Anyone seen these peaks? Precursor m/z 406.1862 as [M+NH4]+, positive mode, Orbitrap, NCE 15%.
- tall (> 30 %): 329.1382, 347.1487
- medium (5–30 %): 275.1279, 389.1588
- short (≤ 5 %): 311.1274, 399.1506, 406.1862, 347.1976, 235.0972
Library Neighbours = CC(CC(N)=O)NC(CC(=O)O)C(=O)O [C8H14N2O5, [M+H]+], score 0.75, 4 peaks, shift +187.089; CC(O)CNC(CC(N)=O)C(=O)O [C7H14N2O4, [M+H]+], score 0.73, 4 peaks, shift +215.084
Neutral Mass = 388.1522
Formula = C21H24O7
Precursor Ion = C21H28NO7+
Np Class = Terpenoids; Diterpenoids; Colensane and Clerodane diterpenoids
Name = 8-epidiosbulbin E acetate
Smiles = C12CC(OC(C)=O)C3C4CC(CC3C1(C)CC(c1ccoc1)OC2=O)OC4=O
Reported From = Dioscorea bulbifera
